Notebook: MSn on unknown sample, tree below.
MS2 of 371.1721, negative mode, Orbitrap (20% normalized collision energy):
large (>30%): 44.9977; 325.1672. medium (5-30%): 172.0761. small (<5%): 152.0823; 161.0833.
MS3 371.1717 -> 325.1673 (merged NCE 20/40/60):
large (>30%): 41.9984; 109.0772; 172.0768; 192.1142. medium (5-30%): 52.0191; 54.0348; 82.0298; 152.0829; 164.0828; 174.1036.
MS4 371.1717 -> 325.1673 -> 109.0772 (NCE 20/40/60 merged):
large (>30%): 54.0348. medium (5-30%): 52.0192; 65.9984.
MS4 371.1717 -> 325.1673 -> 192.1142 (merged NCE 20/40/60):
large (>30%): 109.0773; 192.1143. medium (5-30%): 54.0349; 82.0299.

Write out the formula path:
C19H23N4O4- -(CH2O2)-> C18H21N4O2- -(C12H12N2O2)-> C6H9N2-
C19H23N4O4- -(CH2O2)-> C18H21N4O2- -(C8H7NO)-> C10H14N3O-
Adduct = [M+HCOO]-
Formula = C18H22N4O2
Smiles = C1CC(NC(=O)c2cn(C)nc2CC)C(c2ccccc2)NC1=O
